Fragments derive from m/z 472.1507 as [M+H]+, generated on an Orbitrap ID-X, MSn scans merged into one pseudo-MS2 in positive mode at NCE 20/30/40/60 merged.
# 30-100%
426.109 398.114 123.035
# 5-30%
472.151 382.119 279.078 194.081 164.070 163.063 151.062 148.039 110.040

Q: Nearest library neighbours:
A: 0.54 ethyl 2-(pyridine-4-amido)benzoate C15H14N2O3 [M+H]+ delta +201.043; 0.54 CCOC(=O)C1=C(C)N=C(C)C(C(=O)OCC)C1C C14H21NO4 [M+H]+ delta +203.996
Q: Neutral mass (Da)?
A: 471.1442
Q: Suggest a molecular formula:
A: C23H22FN3O7
Q: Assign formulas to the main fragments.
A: 426.109 C21H17FN3O6+; 398.114 C20H17FN3O5+; 382.119 C20H17FN3O4+; 194.081 C10H12NO3+; 164.070 C9H10NO2+; 163.063 C9H9NO2+; 151.062 C8H9NO2+; 148.039 C8H6NO2+
Q: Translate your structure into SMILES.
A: CCOC(=O)c1nn(-c2ccc(F)cc2)c(=O)cc1OCC(=O)Nc1ccc(OC)cc1OC
